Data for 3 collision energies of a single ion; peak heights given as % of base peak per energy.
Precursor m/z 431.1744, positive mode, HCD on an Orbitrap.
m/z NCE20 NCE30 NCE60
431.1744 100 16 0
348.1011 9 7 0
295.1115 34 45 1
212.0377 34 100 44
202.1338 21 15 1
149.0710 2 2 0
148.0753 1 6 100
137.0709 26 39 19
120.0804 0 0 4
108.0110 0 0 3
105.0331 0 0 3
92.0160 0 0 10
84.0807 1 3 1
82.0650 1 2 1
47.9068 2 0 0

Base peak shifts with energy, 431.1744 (C21H27N4O4S+) first, then 148.0753 (C9H10NO+) at the top of the ramp.
{"adduct": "[M+H]+", "fragments": "295.1115 C14H19N2O3S+; 212.0377 C9H10NO3S+; 202.1338 C12H16N3+; 148.0753 C9H10NO+; 137.0709 C7H9N2O+; 92.0160 C2H6NOS+", "formula": "C21H26N4O4S", "smiles": "CN(C)S(=O)(=O)c1ccc(C(=O)N2CCC(n3nc(C4CC4)ccc3=O)CC2)cc1"}
